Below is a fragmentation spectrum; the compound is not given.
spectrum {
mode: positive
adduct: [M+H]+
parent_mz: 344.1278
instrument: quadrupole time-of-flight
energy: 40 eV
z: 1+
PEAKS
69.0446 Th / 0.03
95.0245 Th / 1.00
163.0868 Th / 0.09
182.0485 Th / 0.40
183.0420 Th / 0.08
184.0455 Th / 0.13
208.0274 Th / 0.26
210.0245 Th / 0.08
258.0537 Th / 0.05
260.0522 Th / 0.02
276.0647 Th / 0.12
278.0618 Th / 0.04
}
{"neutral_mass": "343.1200", "precursor_ion": "C17H19ClN5O+", "fragments": "208.0274 C9H7ClN3O+, 182.0485 C8H9ClN3+, 95.0245 C4H3N2O+", "formula": "C17H18ClN5O", "rdbe": "11", "groups": "amide, benzene ring, imidazole, pyrazole, aryl chloride", "smiles": "Cn1c(NC(=O)c2ccnn2C2CCCC2)nc2cc(Cl)ccc21", "name": "N-(5-chloro-1-methyl-1H-1,3-benzodiazol-2-yl)-1-cyclopentyl-1H-pyrazole-5-carboxamide"}
